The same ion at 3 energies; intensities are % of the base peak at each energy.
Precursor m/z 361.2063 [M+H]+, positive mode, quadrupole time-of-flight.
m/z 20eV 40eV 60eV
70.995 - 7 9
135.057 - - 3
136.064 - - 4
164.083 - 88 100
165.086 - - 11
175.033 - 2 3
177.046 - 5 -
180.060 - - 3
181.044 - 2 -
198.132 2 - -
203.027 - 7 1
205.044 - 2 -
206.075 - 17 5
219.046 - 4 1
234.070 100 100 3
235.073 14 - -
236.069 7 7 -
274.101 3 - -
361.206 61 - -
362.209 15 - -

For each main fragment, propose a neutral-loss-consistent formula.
234.070 C11H12N3OS+, 206.075 C10H12N3S+
So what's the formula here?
C19H28N4OS
Give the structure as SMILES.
c1(CN(CCC(C)C)C2CC2)csc(-c2c(C)c(C)nn(C)c2=O)n1
Give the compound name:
4-(4-{[cyclopropyl(3-methylbutyl)amino]methyl}-1,3-thiazol-2-yl)-2,5,6-trimethyl-2,3-dihydropyridazin-3-one
